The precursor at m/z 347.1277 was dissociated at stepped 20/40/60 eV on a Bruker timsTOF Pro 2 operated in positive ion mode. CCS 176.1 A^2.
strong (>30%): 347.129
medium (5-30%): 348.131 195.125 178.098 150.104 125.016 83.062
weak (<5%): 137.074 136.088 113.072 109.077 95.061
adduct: [M+H]+
formula: C17H19ClN4O2
smiles: Cn1cncc1C1NC(=O)CCC1NC(=O)Cc1cccc(Cl)c1
